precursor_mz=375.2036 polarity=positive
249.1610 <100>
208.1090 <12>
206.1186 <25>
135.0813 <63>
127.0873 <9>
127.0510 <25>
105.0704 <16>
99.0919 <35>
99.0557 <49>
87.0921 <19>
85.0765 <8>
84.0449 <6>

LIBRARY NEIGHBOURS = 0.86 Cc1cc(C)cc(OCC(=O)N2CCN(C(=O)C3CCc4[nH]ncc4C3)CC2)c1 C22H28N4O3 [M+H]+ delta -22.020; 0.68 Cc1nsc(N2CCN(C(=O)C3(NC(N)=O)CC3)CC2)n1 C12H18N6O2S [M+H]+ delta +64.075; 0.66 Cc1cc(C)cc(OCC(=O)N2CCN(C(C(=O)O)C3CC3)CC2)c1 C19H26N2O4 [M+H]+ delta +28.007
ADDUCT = [M+H]+
NEUTRAL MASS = 374.1954
CANDIDATE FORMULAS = C13H32Cl2N6O2 (-0.1 ppm), C19H26N4O4 (+2.5 ppm), C11H30N6O6S (+4.2 ppm), C19H26F4N2O (-4.8 ppm); 61 CHNOPSFCl formulas within 10 ppm
FORMULA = C19H26N4O4
SMILES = Cc1cc(C)cc(OCC(=O)N2CCN(C(=O)C3(NC(N)=O)CC3)CC2)c1
INSTRUMENT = Bruker timsTOF Pro 2
COLLISION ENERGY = 40 eV
CCS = 179.5
